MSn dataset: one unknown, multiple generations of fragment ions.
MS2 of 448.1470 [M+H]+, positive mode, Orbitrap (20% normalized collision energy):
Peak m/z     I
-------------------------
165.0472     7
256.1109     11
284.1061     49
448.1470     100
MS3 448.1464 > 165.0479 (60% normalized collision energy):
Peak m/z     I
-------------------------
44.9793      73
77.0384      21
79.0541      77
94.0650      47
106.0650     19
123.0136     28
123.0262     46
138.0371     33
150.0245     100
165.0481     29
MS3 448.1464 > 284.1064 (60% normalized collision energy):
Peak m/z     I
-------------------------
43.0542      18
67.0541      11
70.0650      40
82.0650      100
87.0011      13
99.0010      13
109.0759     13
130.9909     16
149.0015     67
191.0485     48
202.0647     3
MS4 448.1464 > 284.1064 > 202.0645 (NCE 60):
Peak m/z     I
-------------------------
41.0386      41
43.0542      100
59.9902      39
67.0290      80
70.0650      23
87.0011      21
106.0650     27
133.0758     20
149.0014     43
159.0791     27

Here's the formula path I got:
C20H26N5O3S2+ -(C12H17N3O3S)-> C8H9N2S+
C20H26N5O3S2+ -(C8H8N2S)-> C12H18N3O3S+ -(C5H6O)-> C7H12N3O2S+
{"formula": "C20H25N5O3S2", "smiles": "Cc1ccc2nc(NC(=O)C3CCN(S(=O)(=O)c4cn(C(C)C)cn4)CC3)sc2c1", "name": "N-(6-METHYL-1,3-BENZOTHIAZOL-2-YL)-1-{[1-(PROPAN-2-YL)-1H-IMIDAZOL-4-YL]SULFONYL}PIPERIDINE-4-CARBOXAMIDE"}
